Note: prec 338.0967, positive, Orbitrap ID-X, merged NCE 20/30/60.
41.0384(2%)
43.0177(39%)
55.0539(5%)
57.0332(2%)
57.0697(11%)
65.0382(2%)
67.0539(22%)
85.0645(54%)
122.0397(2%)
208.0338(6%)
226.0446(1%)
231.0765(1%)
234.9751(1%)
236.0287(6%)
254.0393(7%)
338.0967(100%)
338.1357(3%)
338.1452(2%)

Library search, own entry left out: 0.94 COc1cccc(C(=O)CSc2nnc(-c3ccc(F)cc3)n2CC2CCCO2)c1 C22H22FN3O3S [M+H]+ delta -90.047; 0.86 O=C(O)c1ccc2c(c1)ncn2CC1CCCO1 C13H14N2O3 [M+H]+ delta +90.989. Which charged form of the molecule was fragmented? [M+H]+. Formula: C15H16FN3O3S. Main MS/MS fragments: 85.0645 C5H9O+, 67.0539 C5H7+, 43.0177 C2H3O+. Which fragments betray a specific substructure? 57.0697 = butyl cation. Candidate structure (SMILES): c1(-c2ccc(F)cc2)nnc(SCC(=O)O)n1CC1CCCO1.
